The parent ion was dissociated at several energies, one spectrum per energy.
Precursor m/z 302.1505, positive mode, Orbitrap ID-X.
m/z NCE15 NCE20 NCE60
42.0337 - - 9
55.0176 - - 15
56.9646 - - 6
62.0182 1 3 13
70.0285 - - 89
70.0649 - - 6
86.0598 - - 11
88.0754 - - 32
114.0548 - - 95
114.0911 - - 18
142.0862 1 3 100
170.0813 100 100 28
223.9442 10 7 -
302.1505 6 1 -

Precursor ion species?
[M+H]+
Peak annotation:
142.0862 C7H12NO2+, 114.0911 C6H12NO+, 114.0548 C5H8NO2+, 88.0754 C4H10NO+, 86.0598 C4H8NO+, 70.0285 C3H4NO+, 55.0176 C3H3O+
Provide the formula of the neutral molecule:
C16H19N3O3
Propose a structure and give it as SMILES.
Cc1ccccc1-c1noc(CCC(=O)N2CCOCC2)n1
